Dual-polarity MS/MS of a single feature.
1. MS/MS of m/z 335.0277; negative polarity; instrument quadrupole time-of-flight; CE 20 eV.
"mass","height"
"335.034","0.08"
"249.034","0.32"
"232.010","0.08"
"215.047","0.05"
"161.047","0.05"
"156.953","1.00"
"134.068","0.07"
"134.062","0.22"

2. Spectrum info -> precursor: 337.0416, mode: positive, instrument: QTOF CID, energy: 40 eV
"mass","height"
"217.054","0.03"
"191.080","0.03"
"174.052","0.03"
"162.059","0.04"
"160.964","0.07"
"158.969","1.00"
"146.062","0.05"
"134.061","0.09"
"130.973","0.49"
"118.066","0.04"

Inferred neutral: 336.0350 from 335.0277 as [M-H]-, 336.0343 from 337.0416 as [M+H]+
1. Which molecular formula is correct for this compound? C13H12N4O3S2
2. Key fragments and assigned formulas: from the [M-H]- precursor, 249.034 C11H9N2O3S-; 156.953 C4HN2OS2-; 134.062 C8H8NO-
3. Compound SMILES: NC(=O)C1CN(C(=O)CSc2nncs2)c2ccccc2O1
4. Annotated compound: 4-[2-(1,3,4-thiadiazol-2-ylsulfanyl)acetyl]-3,4-dihydro-2H-1,4-benzoxazine-2-carboxamide
